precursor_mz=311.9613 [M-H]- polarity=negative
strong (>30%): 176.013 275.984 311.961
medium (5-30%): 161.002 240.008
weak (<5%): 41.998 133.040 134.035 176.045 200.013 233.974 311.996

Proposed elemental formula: C8H9Cl2N3O4S
Report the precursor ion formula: C8H8Cl2N3O4S-
Fragment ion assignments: 275.984 C8H7ClN3O4S-, 240.008 C8H6N3O4S-, 176.013 C4H6N3O3S-, 161.002 C4H5N2O3S-
Rings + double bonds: 5
Functional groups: amide; sulfonamide
Structural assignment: Cc1onc(N)c1S(=O)(=O)NC(=O)C1CC1(Cl)Cl
Instrument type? Orbitrap ID-X
Which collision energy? NCE 20%
